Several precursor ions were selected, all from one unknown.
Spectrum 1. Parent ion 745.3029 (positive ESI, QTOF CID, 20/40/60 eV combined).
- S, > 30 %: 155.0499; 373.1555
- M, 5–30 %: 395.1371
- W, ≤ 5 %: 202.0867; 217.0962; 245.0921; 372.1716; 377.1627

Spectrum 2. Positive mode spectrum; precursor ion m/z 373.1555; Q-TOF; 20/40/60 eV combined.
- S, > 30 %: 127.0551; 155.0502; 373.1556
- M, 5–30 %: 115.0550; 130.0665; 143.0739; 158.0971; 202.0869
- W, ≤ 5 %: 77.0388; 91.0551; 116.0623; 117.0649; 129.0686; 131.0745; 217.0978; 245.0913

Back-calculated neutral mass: 372.1478 from 745.3029 as [2M+H]+, 372.1482 from 373.1555 as [M+H]+.
Which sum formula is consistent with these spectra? C23H20N2O3
Major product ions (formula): from the [M+H]+ precursor, 202.0869 C12H12NO2+, 158.0971 C11H12N+, 155.0502 C11H7O+, 130.0665 C9H8N+, 127.0551 C10H7+
Translate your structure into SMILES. O=C(c1cccc2ccccc12)N1CCc2c(cccc2N2CCOC2=O)C1
Compound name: 3-[2-(naphthalene-1-carbonyl)-1,2,3,4-tetrahydroisoquinolin-5-yl]-1,3-oxazolidin-2-one
